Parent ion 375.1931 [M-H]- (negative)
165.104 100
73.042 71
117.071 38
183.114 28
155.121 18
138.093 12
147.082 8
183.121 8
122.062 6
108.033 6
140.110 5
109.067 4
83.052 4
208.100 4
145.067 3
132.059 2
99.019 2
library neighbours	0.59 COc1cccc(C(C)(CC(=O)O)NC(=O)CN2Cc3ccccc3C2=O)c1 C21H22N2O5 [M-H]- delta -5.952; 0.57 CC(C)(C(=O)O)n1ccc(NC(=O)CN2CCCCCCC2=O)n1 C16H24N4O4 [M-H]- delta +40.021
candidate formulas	C20H28N2O5 (+1.5 ppm), C10H26F2N8O5 (+2.5 ppm), C23H27F3O (-2.7 ppm); 62 CHNOPSFCl formulas within 10 ppm
formula	C20H28N2O5
fragments	183.114 C9H15N2O2-, 165.104 C9H13N2O-, 155.121 C8H15N2O-, 147.082 C10H11O-, 138.093 C8H12NO-, 122.062 C7H8NO-, 117.071 C9H9-, 73.042 C2H5N2O-
groups	carboxylic acid; amide; lactam; methoxy; benzene ring
smiles	N1(CC(=O)NC(C)(CC(=O)O)c2cccc(OC)c2)CCCCCCC1=O
instrument	Bruker timsTOF Pro 2
collision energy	60 eV
ccs	193.3
